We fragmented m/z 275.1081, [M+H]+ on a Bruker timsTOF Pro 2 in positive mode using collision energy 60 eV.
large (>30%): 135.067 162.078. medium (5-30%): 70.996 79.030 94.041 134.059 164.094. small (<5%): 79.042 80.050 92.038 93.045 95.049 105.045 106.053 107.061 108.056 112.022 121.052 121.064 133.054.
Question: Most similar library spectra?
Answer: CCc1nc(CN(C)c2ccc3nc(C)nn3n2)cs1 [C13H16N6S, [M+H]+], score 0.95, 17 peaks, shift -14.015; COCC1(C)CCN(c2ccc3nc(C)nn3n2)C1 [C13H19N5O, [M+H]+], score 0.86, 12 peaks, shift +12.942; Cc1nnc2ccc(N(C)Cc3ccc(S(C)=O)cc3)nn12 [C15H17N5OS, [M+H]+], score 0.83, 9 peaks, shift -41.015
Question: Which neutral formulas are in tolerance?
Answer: C9H15FN6OS (-1.4 ppm), C10H21Cl2FN2O (-2.5 ppm), C6H13F3N6O3 (+2.6 ppm), C12H14N6S (+2.8 ppm), C14H15ClN4 (+8.4 ppm); 32 CHNOPSFCl formulas within 10 ppm
Question: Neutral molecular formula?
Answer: C12H14N6S
Question: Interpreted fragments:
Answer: 164.094 C7H10N5+; 162.078 C7H8N5+; 135.067 C6H7N4+; 134.059 C6H6N4+; 112.022 C5H6NS+
Question: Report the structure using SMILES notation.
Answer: c1(CN(C)c2ccc3nc(C)nn3n2)csc(C)n1
